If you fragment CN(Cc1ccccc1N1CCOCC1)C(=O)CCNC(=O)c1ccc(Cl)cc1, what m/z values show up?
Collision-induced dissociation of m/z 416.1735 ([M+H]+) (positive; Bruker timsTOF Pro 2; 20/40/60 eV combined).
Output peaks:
91.055	3	C7H7+
117.058	3	C8H7N+
118.066	11	C8H8N+
120.081	6	C8H10N+
131.073	5	C9H9N+
132.081	4	C9H10N+
133.089	4	C9H11N+
134.096	2	C9H12N+
138.995	12	C7H4ClO+
146.097	18	C10H12N+
148.113	17	C10H14N+
176.108	100	C11H14NO+
210.032	11	C10H9ClNO2+
416.174	29	C22H27ClN3O3+
